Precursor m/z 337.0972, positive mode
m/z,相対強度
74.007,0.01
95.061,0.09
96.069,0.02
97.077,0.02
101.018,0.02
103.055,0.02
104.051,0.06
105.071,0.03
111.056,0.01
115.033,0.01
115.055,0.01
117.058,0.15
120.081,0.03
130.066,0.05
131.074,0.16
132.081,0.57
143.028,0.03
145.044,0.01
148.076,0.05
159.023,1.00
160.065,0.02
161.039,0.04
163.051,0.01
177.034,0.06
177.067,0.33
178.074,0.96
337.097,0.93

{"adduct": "[M+H]+", "neutral_mass": "336.0892", "formula": "C14H16N4O4S", "fragments": "178.074 C9H10N2O2+; 177.067 C9H9N2O2+; 132.081 C9H10N+; 131.074 C9H9N+; 117.058 C8H7N+", "groups": "aniline nitrogen; nitro; sulfonamide; benzene ring; imidazole", "smiles": "O=S(=O)(c1cn(C)c(C)n1)N1CCCc2ccc([N+](=O)[O-])cc21", "instrument": "Bruker timsTOF Pro 2", "collision_energy": "stepped 20/40/60 eV", "ccs": "232.7"}
